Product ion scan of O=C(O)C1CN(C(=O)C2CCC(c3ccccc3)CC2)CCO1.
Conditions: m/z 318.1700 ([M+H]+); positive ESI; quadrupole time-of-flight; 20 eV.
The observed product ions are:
ABUNDANT (30-100%): 132.0662 [C5H10NO3+] 159.1172 [C12H15+] 318.1704 [C18H24NO4+]
LESS ABUNDANT (5-30%): 81.0704 [C6H9+] 86.0605 [C4H8NO+] 91.0547 [C7H7+] 187.1123 [C13H15O+] 272.1655 [C17H22NO2+]
Ion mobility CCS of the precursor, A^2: 178.7
